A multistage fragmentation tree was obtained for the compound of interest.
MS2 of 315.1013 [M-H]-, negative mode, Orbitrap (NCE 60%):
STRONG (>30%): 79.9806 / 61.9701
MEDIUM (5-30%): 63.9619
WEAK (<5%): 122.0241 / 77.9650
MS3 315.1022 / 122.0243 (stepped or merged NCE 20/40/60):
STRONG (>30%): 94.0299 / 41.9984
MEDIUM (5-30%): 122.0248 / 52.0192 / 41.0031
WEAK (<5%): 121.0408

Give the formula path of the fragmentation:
C13H19N2O5S-, minus C7H15NO3S gives C6H4NO2-
formula: C13H20N2O5S
smiles: CCC1(NC(=O)c2cc(S(N)(=O)=O)c(C)o2)CCOCC1
